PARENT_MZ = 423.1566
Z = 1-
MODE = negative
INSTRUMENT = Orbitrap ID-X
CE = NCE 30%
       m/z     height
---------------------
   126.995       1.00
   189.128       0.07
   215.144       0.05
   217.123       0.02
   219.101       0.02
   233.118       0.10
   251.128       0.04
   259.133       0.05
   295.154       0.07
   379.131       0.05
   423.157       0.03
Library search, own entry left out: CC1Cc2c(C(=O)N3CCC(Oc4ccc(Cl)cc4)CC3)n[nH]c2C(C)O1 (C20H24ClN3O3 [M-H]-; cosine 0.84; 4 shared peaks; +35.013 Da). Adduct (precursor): [M-H]-. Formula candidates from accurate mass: C12H27ClF2N6O6 (-2.3 ppm), C16H22ClFN10O (-2.8 ppm), C22H29ClO6 (-3.3 ppm); 94 CHNOPSFCl formulas within 5 ppm. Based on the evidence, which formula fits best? C22H29ClO6. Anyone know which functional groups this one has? carboxylic acid, alcohol, benzene ring, aryl chloride. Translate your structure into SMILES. O=C(O)CCCC=CCC1C(O)CC(O)C1C=CC(O)COc1cccc(Cl)c1. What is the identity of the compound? cloprostenol.
